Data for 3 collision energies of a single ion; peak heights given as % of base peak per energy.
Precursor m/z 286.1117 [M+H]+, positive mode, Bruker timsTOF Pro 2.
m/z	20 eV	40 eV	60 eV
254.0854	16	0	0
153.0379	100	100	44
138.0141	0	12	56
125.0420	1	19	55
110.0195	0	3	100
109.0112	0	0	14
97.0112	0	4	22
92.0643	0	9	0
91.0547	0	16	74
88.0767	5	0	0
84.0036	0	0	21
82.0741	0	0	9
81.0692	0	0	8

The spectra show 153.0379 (C8H9OS+) as the strongest signal at low energy, with 110.0195 (C6H6S+) taking its place at high energy.
Key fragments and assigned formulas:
254.0854 C12H16NO3S+; 153.0379 C8H9OS+; 138.0141 C7H6OS+; 125.0420 C7H9S+; 110.0195 C6H6S+; 109.0112 C6H5S+; 84.0036 C4H4S+
Formula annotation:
C13H19NO4S
Structure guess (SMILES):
COCCC(NC(=O)c1ccc(C(C)C)s1)C(=O)O
